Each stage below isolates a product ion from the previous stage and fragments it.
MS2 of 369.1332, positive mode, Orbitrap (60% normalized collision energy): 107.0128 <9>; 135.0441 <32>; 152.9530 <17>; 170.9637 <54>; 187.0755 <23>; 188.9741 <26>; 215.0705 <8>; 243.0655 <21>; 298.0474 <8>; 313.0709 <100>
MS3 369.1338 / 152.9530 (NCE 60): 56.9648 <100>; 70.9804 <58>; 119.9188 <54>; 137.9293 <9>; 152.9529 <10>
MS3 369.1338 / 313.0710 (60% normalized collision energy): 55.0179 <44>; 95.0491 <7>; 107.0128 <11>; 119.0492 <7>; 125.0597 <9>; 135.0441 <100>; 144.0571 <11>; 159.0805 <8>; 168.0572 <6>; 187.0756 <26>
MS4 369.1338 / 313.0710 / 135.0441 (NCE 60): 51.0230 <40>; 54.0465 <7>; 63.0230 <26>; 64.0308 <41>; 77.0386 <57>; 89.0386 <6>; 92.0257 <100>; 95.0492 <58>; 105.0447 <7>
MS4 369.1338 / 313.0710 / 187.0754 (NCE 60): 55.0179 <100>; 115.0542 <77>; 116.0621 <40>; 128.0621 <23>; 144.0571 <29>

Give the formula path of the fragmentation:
C21H21O6+, minus C4H8 gives C17H13O6+
Which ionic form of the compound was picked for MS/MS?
[M+H]+
Molecular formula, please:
C21H20O6
So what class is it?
Flavones
Proposed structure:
COc1ccc(-c2oc3c4c(cc(O)c3c(=O)c2O)OC(C)(C)CC4)cc1
Any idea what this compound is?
Anhydroicaritin
